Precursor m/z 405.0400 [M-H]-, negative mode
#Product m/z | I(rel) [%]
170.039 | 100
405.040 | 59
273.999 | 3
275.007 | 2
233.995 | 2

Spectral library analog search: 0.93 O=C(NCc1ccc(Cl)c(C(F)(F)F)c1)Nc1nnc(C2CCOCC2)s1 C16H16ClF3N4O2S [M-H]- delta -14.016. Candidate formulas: C17H14N2O8S (+0.5 ppm), C15H14ClF3N4O2S (-1.3 ppm), C13H8ClFN10O3 (+4.8 ppm), C13H19ClF3N2O3PS (-5.4 ppm); 273 CHNOPSFCl formulas within 10 ppm. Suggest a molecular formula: C15H14ClF3N4O2S. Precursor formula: C15H13ClF3N4O2S-. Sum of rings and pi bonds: 9. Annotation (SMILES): O=C(NCc1ccc(Cl)c(C(F)(F)F)c1)Nc1nnc(C2CCCO2)s1. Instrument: Bruker timsTOF Pro 2. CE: 20 eV. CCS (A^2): 216.3.
